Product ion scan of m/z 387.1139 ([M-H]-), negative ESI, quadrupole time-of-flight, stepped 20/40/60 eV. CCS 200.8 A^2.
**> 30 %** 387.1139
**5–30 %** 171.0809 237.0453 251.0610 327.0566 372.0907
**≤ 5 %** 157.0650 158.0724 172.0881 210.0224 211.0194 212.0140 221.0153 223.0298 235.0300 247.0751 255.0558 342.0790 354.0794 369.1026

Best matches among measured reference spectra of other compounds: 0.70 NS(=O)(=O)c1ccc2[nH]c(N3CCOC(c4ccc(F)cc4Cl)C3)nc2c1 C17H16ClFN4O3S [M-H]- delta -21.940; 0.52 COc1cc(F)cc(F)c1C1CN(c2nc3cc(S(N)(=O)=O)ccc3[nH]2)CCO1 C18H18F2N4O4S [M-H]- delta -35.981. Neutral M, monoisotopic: 388.1205. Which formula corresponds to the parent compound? C18H20N4O4S. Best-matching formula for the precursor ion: C18H19N4O4S-. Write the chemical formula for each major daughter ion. 372.0907 C17H16N4O4S-, 327.0566 C15H11N4O3S-, 251.0610 C10H11N4O2S-, 237.0453 C9H9N4O2S-, 223.0298 C8H7N4O2S-. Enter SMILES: COc1ccc(C2CN(c3nc4cc(S(N)(=O)=O)ccc4[nH]3)CCO2)cc1.
